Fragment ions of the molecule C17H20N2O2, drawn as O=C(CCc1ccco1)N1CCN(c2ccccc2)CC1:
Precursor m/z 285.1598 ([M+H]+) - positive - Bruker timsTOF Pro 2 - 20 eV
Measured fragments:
285.161:37[C17H21N2O2+] 242.119:9[C15H16NO2+] 192.103:4[C11H14NO2+] 163.124:100[C10H15N2+] 161.108:3[C10H13N2+] 120.081:3[C8H10N+] 81.034:6[C5H5O+]
